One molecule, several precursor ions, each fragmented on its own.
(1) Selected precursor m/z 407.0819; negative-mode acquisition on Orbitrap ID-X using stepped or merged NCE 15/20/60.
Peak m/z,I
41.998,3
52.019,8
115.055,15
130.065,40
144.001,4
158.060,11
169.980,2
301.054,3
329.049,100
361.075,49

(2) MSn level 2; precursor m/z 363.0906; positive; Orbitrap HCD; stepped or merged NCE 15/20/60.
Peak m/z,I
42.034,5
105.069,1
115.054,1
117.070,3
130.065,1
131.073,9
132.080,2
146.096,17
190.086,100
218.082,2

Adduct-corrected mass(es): 362.0837 from 407.0819 as [M+HCOO]-, 362.0833 from 363.0906 as [M+H]+.
1. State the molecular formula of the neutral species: C18H16ClFN2O3
2. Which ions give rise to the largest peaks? from the [M+H]+ precursor, 190.086 C11H12NO2+; 146.096 C10H12N+; 131.073 C9H9N+; 117.070 C9H9+; 42.034 C2H4N+
3. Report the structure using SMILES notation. COC(=O)N1CCc2ccccc2C1C(=O)Nc1ccc(F)c(Cl)c1
